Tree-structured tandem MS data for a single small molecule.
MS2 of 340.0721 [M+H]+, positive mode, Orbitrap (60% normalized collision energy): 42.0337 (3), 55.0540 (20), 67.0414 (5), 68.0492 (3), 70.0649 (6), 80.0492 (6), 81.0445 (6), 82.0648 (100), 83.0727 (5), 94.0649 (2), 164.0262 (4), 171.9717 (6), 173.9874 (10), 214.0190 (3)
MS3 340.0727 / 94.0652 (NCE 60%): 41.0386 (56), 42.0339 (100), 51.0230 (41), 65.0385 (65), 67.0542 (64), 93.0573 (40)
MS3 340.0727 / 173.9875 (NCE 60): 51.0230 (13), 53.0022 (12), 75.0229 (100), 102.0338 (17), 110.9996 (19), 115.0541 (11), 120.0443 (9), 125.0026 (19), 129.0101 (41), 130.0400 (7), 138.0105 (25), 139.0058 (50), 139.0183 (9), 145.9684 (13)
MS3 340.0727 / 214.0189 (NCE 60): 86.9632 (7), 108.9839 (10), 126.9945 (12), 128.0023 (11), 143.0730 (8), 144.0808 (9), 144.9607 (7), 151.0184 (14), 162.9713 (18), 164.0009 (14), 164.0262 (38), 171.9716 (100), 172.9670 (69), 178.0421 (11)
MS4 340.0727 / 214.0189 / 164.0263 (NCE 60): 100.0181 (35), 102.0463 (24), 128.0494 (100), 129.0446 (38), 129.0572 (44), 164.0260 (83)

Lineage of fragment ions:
C14H16Cl2N5O+, minus C8H8Cl2N4O gives C6H8N+
C14H16Cl2N5O+, minus C7H10N4O gives C7H6Cl2N+
Molecular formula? C14H15Cl2N5O. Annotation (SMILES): C1C(n2ccnn2)CCN1CC(=O)Nc1ccc(Cl)cc1Cl.
